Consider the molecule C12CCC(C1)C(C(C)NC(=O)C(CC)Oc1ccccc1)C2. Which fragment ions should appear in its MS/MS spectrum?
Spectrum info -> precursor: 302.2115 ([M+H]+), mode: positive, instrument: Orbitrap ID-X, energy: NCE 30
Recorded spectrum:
mass_to_charge = [67.0541, 81.0697, 86.0599, 107.0490, 123.1167, 135.0803, 180.1019, 302.2111]
i = [14.6, 59.2, 3.8, 3.2, 40.9, 100.0, 12.6, 6.4]
ann = ["C5H7+", "C6H9+", "C4H8NO+", "C7H7O+", "C9H15+", "C9H11O+", "C10H14NO2+", "C19H28NO2+"]
